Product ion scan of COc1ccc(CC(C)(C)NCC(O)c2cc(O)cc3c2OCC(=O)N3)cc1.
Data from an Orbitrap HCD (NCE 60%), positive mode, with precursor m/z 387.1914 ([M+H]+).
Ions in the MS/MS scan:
55.0541|63 (C4H7+)
91.0541|47 (C7H7+)
106.0650|29 (C7H8N+)
109.0647|40 (C7H9O+)
121.0647|999 (C8H9O+)
134.0600|219 (C8H8NO+)
135.0804|81
162.0549|333 (C9H8NO2+)
163.1117|47 (C11H15O+)
164.0343|21 (C8H6NO3+)
190.0499|82 (C10H8NO3+)
